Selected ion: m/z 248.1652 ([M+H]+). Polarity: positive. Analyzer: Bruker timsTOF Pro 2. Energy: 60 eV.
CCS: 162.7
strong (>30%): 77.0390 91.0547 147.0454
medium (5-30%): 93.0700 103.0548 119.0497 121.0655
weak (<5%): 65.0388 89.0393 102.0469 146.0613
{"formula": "C15H21NO2", "precursor_ion": "C15H22NO2+", "fragments": "147.0454 C9H7O2+; 119.0497 C8H7O+; 103.0548 C8H7+; 91.0547 C7H7+; 77.0390 C6H5+", "diagnostic_ions": "91.0547 = benzyl/tropylium, 77.0390 = phenyl", "smiles": "CCC(CC)CNC(=O)c1ccc2c(c1)CCO2"}
